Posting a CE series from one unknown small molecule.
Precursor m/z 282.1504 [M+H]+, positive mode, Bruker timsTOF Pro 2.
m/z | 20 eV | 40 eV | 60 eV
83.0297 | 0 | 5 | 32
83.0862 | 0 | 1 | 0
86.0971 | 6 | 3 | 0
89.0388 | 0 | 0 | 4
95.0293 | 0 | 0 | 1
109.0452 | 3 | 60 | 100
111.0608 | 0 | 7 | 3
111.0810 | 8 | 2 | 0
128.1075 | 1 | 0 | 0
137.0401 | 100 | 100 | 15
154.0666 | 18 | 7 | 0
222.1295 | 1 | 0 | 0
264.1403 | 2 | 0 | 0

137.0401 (C8H6FO+) is most intense at low collision energy but is overtaken by 109.0452 (C7H6F+) at high collision energy.
Predicted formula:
C15H20FNO3
SMILES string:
CCC(CC)(CC(=O)O)NC(=O)c1ccc(F)cc1C
